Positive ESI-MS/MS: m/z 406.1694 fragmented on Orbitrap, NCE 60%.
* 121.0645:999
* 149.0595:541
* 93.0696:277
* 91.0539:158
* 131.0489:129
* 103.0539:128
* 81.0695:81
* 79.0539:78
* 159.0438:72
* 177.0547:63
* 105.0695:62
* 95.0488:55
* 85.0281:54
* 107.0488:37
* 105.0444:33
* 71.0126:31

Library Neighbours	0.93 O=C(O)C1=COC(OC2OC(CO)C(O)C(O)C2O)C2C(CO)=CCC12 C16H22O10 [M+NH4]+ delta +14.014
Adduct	[M+NH4]+
Candidate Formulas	C16H25ClF4N2S (-1.9 ppm), C18H26Cl2F4 (+2.1 ppm), C13H26ClFN4O4S (+2.2 ppm), C17H24O10 (-3.5 ppm); 66 CHNOPSFCl formulas within 5 ppm
Formula	C17H24O10
Class	Lipids and lipid-like molecules > Prenol lipids > Terpene glycosides
Name	Geniposide
Smiles	COC(=O)C1=COC(OC2OC(CO)C(O)C(O)C2O)C2C(CO)=CCC12
Main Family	Rubiaceae
